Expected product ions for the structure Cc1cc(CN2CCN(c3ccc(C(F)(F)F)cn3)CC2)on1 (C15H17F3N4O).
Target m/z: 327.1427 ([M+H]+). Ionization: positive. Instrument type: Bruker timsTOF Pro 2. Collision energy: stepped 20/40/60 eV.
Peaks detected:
96.0451	8	C5H6NO+
126.0158	3
139.0873	3	C7H11N2O+
146.0220	23	C6H3F3N+
162.0530	6
163.0488	12	C6H6F3N2+
175.0500	3	C7H6F3N2+
187.0489	6	C8H6F3N2+
189.0645	100	C8H8F3N2+
200.0557	2	C9H7F3N2+
213.0646	2	C10H8F3N2+
215.0800	41	C10H10F3N2+
244.1064	31	C11H13F3N3+
307.1373	34	C15H17F2N4O+
327.1439	50	C15H18F3N4O+
CCS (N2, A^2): 172.7
